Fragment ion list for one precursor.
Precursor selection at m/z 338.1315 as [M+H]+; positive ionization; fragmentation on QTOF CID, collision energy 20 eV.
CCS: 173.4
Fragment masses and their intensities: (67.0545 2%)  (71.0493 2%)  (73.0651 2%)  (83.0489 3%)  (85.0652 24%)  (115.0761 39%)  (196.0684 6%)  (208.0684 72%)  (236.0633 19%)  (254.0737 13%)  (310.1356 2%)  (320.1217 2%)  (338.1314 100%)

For [M+H]+ the neutral molecule weighs 338.1315 - 1.0073 = 337.1242.
formula_candidates=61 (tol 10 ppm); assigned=C16H17F2N3O3; error=+1.3 ppm; rdbe=9
My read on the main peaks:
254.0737 C11H10F2N3O2+, loss of C5H8O
236.0633 C11H8F2N3O+, loss of C5H10O2
208.0684 C10H8F2N3+, loss of C6H10O3
196.0684 C9H8F2N3+, loss of C7H10O3
115.0761 C6H11O2+, loss of C10H7F2N3O
85.0652 C5H9O+, loss of C11H9F2N3O2
Which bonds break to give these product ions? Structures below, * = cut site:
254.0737 *OCC(=O)Nc1cc(-c2c(F)cccc2F)[nH]n1
236.0633 *CC(=O)Nc1cc(-c2c(F)cccc2F)[nH]n1
196.0684 *Nc1cc(-c2c(F)cccc2F)[nH]n1
115.0761 *COCC1CCCO1
Structure: O=C(COCC1CCCO1)Nc1cc(-c2c(F)cccc2F)[nH]n1 (C16H17F2N3O3).
